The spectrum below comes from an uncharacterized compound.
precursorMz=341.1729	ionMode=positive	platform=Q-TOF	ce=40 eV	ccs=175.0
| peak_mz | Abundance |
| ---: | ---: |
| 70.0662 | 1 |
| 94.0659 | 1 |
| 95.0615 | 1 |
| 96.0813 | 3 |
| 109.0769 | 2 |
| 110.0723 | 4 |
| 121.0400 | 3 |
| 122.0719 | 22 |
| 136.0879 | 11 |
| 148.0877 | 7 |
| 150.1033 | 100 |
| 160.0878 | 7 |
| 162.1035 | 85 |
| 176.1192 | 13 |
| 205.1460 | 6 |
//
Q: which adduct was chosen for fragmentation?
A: [M+H]+
Q: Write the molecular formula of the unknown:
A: C17H20N6O2
Q: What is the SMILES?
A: Cc1ccc(N2CCCN(Cc3nc(-c4ccoc4)no3)CC2)nn1
Q: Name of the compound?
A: 1-{[3-(furan-3-yl)-1,2,4-oxadiazol-5-yl]methyl}-4-(6-methylpyridazin-3-yl)-1,4-diazepane
